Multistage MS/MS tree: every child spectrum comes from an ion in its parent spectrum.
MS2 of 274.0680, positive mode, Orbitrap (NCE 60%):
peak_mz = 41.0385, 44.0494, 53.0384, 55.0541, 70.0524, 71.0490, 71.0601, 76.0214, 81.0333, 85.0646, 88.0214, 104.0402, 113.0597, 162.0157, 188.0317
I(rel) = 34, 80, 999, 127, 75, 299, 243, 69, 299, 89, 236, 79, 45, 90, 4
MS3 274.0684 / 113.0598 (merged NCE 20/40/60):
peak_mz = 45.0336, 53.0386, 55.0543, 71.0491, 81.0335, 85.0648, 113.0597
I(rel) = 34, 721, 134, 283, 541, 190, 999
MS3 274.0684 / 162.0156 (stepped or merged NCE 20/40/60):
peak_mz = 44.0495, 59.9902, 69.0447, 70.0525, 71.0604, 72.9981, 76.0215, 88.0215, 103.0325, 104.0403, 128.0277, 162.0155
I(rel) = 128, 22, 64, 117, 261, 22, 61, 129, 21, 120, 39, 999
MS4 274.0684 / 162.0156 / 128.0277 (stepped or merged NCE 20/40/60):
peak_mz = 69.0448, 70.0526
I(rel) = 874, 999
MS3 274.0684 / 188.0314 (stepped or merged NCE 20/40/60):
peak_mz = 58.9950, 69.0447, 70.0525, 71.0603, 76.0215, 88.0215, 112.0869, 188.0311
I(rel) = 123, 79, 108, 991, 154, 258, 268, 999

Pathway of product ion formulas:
C10H16N3O2S2+, minus C4H7N3S2 gives C6H9O2+
C10H16N3O2S2+, minus C6H8O2 gives C4H8N3S2+, minus H2S gives C4H6N3S+
C10H16N3O2S2+, minus C4H6O2 gives C6H10N3S2+
Which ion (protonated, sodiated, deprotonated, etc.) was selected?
[M+H]+
Formula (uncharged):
C10H15N3O2S2
In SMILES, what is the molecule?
COC(=O)C(Sc1nnc(N(C)C)s1)C1CC1
